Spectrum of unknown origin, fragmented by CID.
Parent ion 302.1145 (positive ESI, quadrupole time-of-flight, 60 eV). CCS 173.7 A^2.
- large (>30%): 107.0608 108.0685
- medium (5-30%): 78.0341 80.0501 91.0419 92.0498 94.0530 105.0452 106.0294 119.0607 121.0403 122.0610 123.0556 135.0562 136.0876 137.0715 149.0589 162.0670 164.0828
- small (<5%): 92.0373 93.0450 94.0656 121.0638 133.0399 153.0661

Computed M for [M+H]+: 302.1145 - 1.0073 = 301.1072
Taking C15H15N3O4 from the 39 candidates at 10 ppm (+3.2 ppm error, RDBE 10).
Interpretation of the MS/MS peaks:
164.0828 C8H10N3O+, loss of C7H6O3
135.0562 C7H7N2O+, loss of C8H9NO3
108.0685 C6H8N2+, loss of C9H8NO4
107.0608 C6H7N2+, loss of C9H9NO4
80.0501 C5H6N+, loss of C10H10N2O4
For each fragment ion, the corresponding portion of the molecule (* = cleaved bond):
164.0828 *CN(*)C(=O)c1ccc(NC)nc1
135.0562 *C(=O)c1ccc(NC)nc1
108.0685 *c1ccc(NC)nc1
107.0608 *c1ccc(NC)nc1
The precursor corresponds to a C15H15N3O4 species with structure CNc1ccc(C(=O)N2CCc3occc3C2C(=O)O)cn1.
